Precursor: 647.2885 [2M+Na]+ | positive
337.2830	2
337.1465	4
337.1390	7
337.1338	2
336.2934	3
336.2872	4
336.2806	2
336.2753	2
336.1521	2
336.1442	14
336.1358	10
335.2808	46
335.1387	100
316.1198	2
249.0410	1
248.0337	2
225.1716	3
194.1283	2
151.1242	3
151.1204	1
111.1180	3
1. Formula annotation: C15H24N2O3S
2. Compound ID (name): 1-(2-methanesulfonyl-1-phenylethyl)-3-(2-methylbutan-2-yl)urea
3. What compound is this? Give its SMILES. CCC(C)(C)NC(=O)NC(CS(C)(=O)=O)c1ccccc1
4. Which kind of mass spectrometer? Bruker timsTOF Pro 2
5. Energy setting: 40 eV
6. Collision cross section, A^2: 255.0
